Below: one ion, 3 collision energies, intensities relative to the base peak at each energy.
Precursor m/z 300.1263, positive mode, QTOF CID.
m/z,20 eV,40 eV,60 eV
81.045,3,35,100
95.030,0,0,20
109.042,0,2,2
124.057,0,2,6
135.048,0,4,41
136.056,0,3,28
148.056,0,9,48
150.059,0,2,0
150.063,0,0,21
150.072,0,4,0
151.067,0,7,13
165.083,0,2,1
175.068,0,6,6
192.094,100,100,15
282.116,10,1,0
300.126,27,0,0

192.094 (C10H11FN3+) rules the low-energy spectrum, and 81.045 (C4H5N2+) rules the high-energy one.
Which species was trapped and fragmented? [M+H]+. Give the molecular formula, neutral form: C15H14FN5O. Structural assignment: Cc1cc(NC(=O)Cc2ccn[nH]2)nn1-c1cccc(F)c1.
